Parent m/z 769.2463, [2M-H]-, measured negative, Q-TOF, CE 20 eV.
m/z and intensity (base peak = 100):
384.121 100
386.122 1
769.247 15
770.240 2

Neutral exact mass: 385.1274. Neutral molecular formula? C19H19N3O6. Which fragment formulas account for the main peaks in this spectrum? 384.121 C19H18N3O6-.
